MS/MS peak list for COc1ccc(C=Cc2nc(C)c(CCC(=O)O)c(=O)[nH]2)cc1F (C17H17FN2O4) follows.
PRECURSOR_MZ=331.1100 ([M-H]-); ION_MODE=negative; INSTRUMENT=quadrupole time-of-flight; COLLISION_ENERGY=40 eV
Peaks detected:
[162.036,6]|[214.067,7]|[244.064,2]|[257.073,32]|[269.074,19]|[270.081,17]|[271.089,100]|[283.052,5]|[285.104,4]|[287.121,9]|[297.068,4]|[298.076,7]|[313.099,4]
